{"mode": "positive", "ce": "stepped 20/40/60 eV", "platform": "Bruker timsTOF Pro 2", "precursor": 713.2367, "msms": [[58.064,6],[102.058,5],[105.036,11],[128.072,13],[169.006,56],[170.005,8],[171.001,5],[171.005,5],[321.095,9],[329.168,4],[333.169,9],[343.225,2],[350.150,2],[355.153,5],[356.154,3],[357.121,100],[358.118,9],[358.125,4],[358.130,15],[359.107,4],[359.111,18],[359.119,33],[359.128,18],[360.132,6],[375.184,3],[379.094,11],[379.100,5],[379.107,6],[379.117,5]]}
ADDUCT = [2M+H]+
FORMULA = C16H21ClN2O5
NAME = 2-({[4-(2-chloro-6-methoxybenzoyl)morpholin-2-yl]methyl}(methyl)amino)acetic acid
SMILES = COc1cccc(Cl)c1C(=O)N1CCOC(CN(C)CC(=O)O)C1
